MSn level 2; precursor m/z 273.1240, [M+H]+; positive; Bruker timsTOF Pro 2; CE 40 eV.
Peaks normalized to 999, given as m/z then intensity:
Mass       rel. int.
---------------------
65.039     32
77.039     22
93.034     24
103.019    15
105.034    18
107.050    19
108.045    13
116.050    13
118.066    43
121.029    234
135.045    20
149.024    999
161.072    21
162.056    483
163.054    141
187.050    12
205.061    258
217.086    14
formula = C15H16N2O3
smiles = C=C(C)CCOC(=O)c1ccc(-c2nnc(C)o2)cc1
